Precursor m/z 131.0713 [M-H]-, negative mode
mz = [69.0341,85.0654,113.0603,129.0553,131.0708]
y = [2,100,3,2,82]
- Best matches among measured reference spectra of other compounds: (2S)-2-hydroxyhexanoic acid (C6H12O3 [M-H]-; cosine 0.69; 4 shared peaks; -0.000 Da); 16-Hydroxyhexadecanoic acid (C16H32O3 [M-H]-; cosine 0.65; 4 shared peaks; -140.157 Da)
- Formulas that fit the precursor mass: C6H12O3 (-0.5 ppm)
- Formula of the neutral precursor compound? C6H12O3
- Losses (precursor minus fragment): H2O (water) to 113.0603; CH2O2 (formic acid (or H2O + CO)) to 85.0654
- What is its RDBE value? 1
- State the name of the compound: (R)-2-Hydroxy-4-methylpentanoic acid
- Report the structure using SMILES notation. CC(C)CC(O)C(=O)O
- Anyone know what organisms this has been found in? Homo sapiens, Annona muricata
- Which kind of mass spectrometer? Orbitrap ID-X
- CE: NCE 20
